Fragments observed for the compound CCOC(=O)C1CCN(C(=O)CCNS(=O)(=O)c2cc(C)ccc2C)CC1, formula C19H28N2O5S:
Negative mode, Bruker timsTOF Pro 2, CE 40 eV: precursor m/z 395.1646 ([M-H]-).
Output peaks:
**tall, >30%** 152.0716 [C8H10NO2-]
**medium, 5-30%** 110.0612 [C6H8NO-]	184.0429 [C8H10NO2S-]
Collision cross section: 194.8
